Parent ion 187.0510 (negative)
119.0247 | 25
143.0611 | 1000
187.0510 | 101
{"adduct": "[M-H]-", "neutral_mass": "188.0586", "candidate_formulas": "C10H8N2O2 (-1.6 ppm), C7H12ClF3 (+1.7 ppm), C5H9ClN6 (+2.9 ppm)", "formula": "C10H8N2O2", "fragments": "143.0611 C9H7N2-", "neutral_losses": "CO2 (carbon dioxide) to 143.0611", "rdbe": "8", "groups": "carboxylic acid; benzene ring; imidazole", "name": "2-phenyl-1H-imidazole-4-carboxylic acid", "smiles": "O=C(O)c1cnc(-c2ccccc2)[nH]1", "instrument": "Orbitrap ID-X", "collision_energy": "20% (normalized)"}
